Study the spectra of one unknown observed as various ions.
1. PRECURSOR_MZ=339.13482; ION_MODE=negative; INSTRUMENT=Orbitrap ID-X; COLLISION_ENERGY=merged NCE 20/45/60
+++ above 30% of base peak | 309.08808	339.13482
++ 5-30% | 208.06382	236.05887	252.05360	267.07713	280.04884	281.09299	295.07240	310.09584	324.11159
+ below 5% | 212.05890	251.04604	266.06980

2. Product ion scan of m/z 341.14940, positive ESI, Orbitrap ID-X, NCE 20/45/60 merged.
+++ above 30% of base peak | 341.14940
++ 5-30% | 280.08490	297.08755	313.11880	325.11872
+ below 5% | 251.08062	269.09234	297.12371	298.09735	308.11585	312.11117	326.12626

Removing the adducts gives 340.1421 from 339.13482 as [M-H]-; 340.1421 from 341.14940 as [M+H]+.
Empirical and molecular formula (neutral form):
C19H20N2O4
Give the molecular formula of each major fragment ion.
from the [M-H]- precursor, 324.11159 C18H16N2O4-; 310.09584 C17H14N2O4-; 309.08808 C17H13N2O4-; 295.07240 C16H11N2O4-; 281.09299 C16H13N2O3-
Compound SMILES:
CCOc1ccc(-c2[nH]ncc2-c2ccc(OC)c(OC)c2)c(O)c1
